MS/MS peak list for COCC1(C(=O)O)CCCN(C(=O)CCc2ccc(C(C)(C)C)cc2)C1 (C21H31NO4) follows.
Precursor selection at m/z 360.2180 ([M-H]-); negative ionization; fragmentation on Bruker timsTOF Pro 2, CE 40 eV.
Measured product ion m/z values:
strong (>30%): 159.118 172.098 187.113 216.139 284.202 316.228
medium (5-30%): 96.081 189.128 204.139 213.165
weak (<5%): 94.065 133.101
